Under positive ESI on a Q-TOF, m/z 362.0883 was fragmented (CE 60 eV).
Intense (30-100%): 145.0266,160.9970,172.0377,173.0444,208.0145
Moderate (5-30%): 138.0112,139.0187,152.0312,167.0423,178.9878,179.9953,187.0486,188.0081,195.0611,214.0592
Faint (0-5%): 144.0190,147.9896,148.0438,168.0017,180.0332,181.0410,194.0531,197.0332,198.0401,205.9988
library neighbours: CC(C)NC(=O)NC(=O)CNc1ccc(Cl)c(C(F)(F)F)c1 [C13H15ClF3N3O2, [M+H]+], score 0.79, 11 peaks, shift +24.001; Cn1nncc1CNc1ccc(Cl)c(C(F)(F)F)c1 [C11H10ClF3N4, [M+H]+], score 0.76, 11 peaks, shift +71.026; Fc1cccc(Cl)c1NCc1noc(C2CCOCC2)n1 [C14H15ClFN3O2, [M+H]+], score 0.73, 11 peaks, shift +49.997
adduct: [M+H]+
formula: C15H15ClF3N3O2
fragments: 214.0592 C9H7F3N3+; 178.9878 C7H3ClF3+; 173.0444 C8H6F3N+; 172.0377 C8H5F3N+; 152.0312 C8H4F2N+; 145.0266 C7H4F3+
rdbe: 8
smiles: FC(F)(F)c1cc(Cl)cc(NCc2noc(C3CCOCC3)n2)c1
